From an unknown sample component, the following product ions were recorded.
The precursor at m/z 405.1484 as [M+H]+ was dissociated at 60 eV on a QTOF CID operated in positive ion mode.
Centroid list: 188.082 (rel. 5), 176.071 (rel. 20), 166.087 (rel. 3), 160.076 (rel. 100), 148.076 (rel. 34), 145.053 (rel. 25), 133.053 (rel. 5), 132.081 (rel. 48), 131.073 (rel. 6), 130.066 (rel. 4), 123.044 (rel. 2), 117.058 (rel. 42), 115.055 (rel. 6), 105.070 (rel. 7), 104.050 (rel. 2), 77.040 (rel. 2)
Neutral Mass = 404.1406
Precursor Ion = C20H25N2O5S+
Formula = C20H24N2O5S
Rdbe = 10
Smiles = CCc1ccc(C2COCCN2S(=O)(=O)c2ccc3c(c2)C(C)(C)C(=O)N3)o1
